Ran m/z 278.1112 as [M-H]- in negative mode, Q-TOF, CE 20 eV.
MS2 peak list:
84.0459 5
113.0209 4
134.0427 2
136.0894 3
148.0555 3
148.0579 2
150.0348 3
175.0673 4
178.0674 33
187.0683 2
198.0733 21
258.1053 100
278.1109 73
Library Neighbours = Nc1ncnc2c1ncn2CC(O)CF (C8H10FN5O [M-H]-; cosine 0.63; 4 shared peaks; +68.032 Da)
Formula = C14H15F2N3O
Name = 2-(2,4-difluorophenyl)-4-[(1H-imidazol-4-yl)methyl]morpholine
Smiles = Fc1ccc(C2CN(Cc3c[nH]cn3)CCO2)c(F)c1
